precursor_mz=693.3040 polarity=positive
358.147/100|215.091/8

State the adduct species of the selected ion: [2M+Na]+. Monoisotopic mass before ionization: 335.1569. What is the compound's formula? C13H20F3N5O2. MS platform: Bruker timsTOF Pro 2. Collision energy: 40 eV. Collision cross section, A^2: 263.7.
